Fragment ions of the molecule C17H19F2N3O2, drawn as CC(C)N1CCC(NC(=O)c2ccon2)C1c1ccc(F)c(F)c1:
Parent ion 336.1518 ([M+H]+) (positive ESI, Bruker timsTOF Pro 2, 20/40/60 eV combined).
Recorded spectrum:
intense (30-100%):
182.078, 336.153
moderate (5-30%):
72.081, 96.008, 127.036, 145.045, 153.052, 164.043, 165.051, 224.125
faint (0-5%):
115.055, 133.045, 154.049, 180.062, 181.069, 251.064, 265.079, 277.078, 294.105
Ion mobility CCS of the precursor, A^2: 177.7
